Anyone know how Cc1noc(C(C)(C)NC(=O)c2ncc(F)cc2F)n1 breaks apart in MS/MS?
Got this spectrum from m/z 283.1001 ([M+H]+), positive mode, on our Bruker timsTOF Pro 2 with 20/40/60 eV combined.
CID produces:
Peak m/z,RA,annotation
114.016,100,C5H2F2N+
125.072,11,
132.026,5,
142.010,59,C6H2F2NO+
159.037,13,C6H5F2N2O+
199.068,81,C9H9F2N2O+
283.101,4,C12H13F2N4O2+
